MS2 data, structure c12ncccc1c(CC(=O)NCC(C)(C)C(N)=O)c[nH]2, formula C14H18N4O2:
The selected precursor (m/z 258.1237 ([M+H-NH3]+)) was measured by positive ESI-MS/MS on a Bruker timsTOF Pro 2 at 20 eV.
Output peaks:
258.124|18 "C14H16N3O2+"
230.129|57 "C13H16N3O+"
188.082|17 "C10H10N3O+"
159.056|97 "C9H7N2O+"
131.061|100 "C8H7N2+"
72.081|18 "C4H10N+"
CCS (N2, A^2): 159.8
